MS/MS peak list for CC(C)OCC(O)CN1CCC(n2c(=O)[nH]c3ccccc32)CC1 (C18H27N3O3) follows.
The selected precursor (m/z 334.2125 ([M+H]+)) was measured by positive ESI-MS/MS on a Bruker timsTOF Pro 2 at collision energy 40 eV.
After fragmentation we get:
96.0812/9 "C6H10N+"
98.0968/53 "C6H12N+"
122.0968/29 "C8H12N+"
147.0559/8 "C8H7N2O+"
158.1181/33 "C8H16NO2+"
173.0717/75 "C10H9N2O+"
187.0871/100 "C11H11N2O+"
201.1028/97 "C12H13N2O+"
230.1297/43 "C13H16N3O+"
274.1558/28 "C15H20N3O2+"
292.1670/34 "C15H22N3O3+"
334.2136/22 "C18H28N3O3+"
Collision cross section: 183.2
